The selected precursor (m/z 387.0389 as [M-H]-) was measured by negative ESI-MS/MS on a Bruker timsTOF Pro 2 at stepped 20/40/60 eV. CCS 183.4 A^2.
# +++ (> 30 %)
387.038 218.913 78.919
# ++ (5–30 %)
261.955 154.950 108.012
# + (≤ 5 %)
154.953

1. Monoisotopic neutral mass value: 388.0456
2. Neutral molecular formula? C15H21BrN2O3S
3. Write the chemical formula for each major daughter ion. 261.955 C8H9BrNO2S-; 218.913 C6H4BrO2S-; 78.919 Br-
4. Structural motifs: amide; sulfonamide; benzene ring; aryl bromide
5. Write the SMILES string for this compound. c1cc(Br)c(S(=O)(=O)N(C)C)cc1C(=O)NC1CCCCC1
